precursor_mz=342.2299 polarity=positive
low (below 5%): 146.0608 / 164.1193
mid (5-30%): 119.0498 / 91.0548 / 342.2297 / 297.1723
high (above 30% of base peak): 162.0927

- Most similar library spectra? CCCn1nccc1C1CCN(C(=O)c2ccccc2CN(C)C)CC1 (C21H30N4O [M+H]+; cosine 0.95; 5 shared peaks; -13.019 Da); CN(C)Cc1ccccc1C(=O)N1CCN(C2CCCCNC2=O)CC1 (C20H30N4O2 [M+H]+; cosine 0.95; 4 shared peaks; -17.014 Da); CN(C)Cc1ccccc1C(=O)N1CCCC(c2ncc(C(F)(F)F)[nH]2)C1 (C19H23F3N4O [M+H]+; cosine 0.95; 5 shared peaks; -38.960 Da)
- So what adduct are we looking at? [M+H]+
- MolecularFormula: C19H27N5O
- Determine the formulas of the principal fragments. 162.0927 C10H12NO+; 119.0498 C8H7O+; 91.0548 C7H7+
- Deduced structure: CCc1nc(C2CCN(C(=O)c3ccccc3CN(C)C)CC2)n[nH]1
- Which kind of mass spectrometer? Bruker timsTOF Pro 2
- Collision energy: stepped 20/40/60 eV
